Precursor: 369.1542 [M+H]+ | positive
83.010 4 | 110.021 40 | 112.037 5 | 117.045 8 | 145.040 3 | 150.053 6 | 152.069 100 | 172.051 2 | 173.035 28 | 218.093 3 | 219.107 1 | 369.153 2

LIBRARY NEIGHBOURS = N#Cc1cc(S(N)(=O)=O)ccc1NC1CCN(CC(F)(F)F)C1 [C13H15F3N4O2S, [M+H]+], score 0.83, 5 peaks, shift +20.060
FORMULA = C17H19F3N4O2
PRECURSOR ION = C17H20F3N4O2+
FRAGMENTS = 173.035 C9H5N2O2+, 152.069 C6H9F3N+, 110.021 C3H3F3N+
GROUPS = amide, tertiary amine, pyridine, pyrrolidine, trifluoromethyl
SMILES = c1(-c2cccnc2)nc(C(=O)N(CC)C2CCN(CC(F)(F)F)C2)co1
INSTRUMENT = Bruker timsTOF Pro 2
COLLISION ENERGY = 40 eV
CCS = 183.8
